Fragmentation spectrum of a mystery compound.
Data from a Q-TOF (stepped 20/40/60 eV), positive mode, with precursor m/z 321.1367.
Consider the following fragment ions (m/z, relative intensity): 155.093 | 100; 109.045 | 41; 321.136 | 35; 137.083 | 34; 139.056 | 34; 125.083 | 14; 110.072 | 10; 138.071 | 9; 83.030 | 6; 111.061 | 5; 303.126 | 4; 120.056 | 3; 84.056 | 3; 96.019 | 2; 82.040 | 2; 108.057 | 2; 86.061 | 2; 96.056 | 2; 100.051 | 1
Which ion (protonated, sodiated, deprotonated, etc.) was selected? [M+H]+
neutral_monoisotopic_mass: 320.1285
Which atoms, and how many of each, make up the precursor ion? C15H18FN4O3+
Fragment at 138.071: C8H9FN+
From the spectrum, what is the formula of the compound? C15H17FN4O3
Substructure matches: amide, methoxy, benzene ring, aryl fluoride
Write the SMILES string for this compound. COc1ccc(F)cc1CC(=O)NC1CCOC1c1ncn[nH]1
